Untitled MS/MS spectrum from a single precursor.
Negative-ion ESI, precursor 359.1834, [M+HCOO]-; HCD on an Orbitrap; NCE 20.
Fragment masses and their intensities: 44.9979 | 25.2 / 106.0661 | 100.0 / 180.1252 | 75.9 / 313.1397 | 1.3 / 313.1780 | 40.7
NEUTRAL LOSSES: CH2O2 (formic acid from the adduct) to 313.1780
FORMULA: C16H22N6O
GROUPS: urea, benzene ring, pyrimidine
SMILES: Cc1ccccc1NC(=O)Nc1cnc(N(C)C)nc1N(C)C
